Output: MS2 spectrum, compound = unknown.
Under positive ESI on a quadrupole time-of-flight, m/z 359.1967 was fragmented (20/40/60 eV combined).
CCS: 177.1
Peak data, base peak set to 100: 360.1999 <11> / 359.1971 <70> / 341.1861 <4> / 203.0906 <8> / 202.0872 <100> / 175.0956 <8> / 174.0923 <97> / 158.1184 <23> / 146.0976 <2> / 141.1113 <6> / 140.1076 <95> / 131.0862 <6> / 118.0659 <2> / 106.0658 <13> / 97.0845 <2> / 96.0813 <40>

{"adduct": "[M+H]+", "fragments": "202.0872 C12H12NO2+; 174.0923 C11H12NO+; 140.1076 C8H14NO+", "formula": "C20H26N2O4", "groups": "carboxylic acid, amide, lactam, benzene ring, piperidine", "name": "3-(1-{2-[4-(2-oxopyrrolidin-1-yl)phenyl]acetyl}piperidin-3-yl)propanoic acid", "smiles": "O=C(O)CCC1CCCN(C(=O)Cc2ccc(N3CCCC3=O)cc2)C1"}
